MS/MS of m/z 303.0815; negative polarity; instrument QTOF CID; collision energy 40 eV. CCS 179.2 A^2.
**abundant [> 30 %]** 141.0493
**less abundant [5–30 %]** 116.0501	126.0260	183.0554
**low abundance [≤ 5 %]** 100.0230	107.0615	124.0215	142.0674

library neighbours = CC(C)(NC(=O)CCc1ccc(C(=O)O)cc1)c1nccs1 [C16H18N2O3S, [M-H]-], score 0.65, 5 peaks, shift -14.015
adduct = [M-H]-
neutral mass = 304.0882
formula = C15H16N2O3S
precursor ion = C15H15N2O3S-
fragments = 141.0493 C6H9N2S-, 126.0260 C5H6N2S-, 116.0501 C8H6N-
groups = carboxylic acid, amide, benzene ring, thiazole
smiles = CC(C)(NC(=O)Cc1ccc(C(=O)O)cc1)c1nccs1
